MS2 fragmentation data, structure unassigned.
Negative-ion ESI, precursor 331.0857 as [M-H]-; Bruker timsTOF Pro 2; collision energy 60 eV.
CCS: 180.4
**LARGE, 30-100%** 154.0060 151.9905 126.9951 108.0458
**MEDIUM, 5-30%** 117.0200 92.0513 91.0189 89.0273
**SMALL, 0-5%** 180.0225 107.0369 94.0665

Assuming [M-H]-, what neutral mass results? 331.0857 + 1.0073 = 332.0930 Da.
The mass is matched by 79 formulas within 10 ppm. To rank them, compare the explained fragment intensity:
C12H14F2N4O5 -0.8 ppm, 100%
C16H17N2O4P +1.2 ppm, 100%
C15H13FN4O4 +2.7 ppm, 100%
C17H17ClN2O3 +0.6 ppm, 99%
The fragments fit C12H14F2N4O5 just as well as C17H17ClN2O3, but the true formula is C17H17ClN2O3 (+0.6 ppm, RDBE 10).
So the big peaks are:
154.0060 C7H5ClNO-, loss of C10H11NO2
151.9905 C7H3ClNO-, loss of C10H13NO2
126.9951 C6H4ClO-, loss of C11H12N2O2
108.0458 C6H6NO-, loss of C11H10ClNO2
92.0513 C6H6N-, loss of C11H10ClNO3
91.0189 C6H3O-, loss of C11H13ClN2O2
89.0273 C6H3N-, loss of C11H13ClNO3
So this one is N-(8-chloro-3,4-dihydro-2H-1-benzopyran-4-yl)-2-(3-methyl-2-oxo-1,2-dihydropyridin-1-yl)acetamide, C17H17ClN2O3, with SMILES c1cc(Cl)c2c(c1)C(NC(=O)Cn1cccc(C)c1=O)CCO2.
